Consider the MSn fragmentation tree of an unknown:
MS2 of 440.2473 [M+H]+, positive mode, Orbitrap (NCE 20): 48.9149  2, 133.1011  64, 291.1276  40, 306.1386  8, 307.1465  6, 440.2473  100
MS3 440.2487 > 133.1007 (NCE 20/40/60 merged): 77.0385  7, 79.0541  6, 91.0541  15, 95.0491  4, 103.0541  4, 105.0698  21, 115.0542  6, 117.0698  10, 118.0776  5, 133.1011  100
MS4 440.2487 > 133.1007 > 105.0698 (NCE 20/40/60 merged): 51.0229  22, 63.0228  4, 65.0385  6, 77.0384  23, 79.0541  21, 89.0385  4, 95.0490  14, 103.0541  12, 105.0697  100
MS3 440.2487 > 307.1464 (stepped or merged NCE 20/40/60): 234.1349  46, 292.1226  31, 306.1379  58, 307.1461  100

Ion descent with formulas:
C24H34N5OS+ -(C14H21N5OS)-> C10H13+ -(C2H4)-> C8H9+
FORMULA	C24H33N5OS
SMILES	Cc1cc(C)c(CNC(=O)C2CCN(c3cnc(N4CCSCC4)nc3)CC2)c(C)c1
NAME	1-[2-(THIOMORPHOLIN-4-YL)PYRIMIDIN-5-YL]-N-[(2,4,6-TRIMETHYLPHENYL)METHYL]PIPERIDINE-4-CARBOXAMIDE
